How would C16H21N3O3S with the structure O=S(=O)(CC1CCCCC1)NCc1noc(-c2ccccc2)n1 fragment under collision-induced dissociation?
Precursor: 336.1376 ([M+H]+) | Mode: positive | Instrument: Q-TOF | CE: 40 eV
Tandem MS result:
69.0708 12 C5H9+
77.0392 14 C6H5+
95.0864 40 C7H11+
97.1019 55 C7H13+
104.0495 3
105.0342 100
126.1283 2
159.0560 3 C9H7N2O+
175.0743 5
176.0290 4
176.0824 3 C9H10N3O+
222.0338 3 C9H8N3O2S+
CCS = 182.5
